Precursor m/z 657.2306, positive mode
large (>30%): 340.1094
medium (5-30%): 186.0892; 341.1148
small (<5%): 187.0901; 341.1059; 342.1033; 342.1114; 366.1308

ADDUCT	[2M+Na]+
FORMULA	C16H19N3O2S
SMILES	O=C(NCCc1nccs1)N1CCc2ccccc2C1CO
NAME	1-(hydroxymethyl)-N-[2-(1,3-thiazol-2-yl)ethyl]-1,2,3,4-tetrahydroisoquinoline-2-carboxamide
INSTRUMENT	Bruker timsTOF Pro 2
COLLISION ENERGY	40 eV
CCS	252.8
